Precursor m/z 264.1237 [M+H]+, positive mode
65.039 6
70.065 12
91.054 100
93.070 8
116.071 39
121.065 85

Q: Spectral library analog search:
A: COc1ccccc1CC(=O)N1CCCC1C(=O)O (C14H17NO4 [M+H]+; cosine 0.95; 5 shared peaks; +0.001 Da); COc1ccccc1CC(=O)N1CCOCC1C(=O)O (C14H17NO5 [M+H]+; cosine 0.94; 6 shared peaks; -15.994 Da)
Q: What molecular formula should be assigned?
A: C14H17NO4
Q: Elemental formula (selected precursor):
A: C14H18NO4+
Q: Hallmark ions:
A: 91.054 = benzyl/tropylium
Q: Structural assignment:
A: COc1ccccc1CC(=O)N(CC(=O)O)C1CC1
Q: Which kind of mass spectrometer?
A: Bruker timsTOF Pro 2
Q: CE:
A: stepped 20/40/60 eV
Q: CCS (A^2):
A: 155.6
